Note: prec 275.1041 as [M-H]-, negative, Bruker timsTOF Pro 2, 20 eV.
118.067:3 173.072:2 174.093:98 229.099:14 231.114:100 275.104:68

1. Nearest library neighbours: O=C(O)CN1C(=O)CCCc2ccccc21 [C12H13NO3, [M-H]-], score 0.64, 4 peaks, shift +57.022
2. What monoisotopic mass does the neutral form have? 276.1110
3. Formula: C14H16N2O4
4. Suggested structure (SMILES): c1cc(C(=O)NCC(=O)O)cc2c1N(C(=O)CC)CC2
5. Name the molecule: 2-[(1-propanoyl-2,3-dihydro-1H-indol-5-yl)formamido]acetic acid
